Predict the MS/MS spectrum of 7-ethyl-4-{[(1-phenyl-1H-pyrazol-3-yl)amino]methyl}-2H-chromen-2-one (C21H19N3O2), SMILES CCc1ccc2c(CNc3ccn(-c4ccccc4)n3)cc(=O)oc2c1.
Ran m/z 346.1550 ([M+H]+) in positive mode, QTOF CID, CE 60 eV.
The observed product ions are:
strong (>30%): 77.0395 [C6H5+] 91.0548 [C7H7+] 103.0550 [C8H7+] 104.0510 115.0550 [C9H7+] 116.0558 131.0586 144.0589 [C10H8O+] 158.0721 [C9H8N3+] 159.0796 [C11H11O+]
medium (5-30%): 92.0511 105.0705 117.0596 118.0656 130.0667 [C9H8N+] 131.0865 [C10H11+] 133.0661 [C9H9O+] 143.0622 [C9H7N2+] 145.0652 [C10H9O+] 288.1143 [C18H14N3O+]
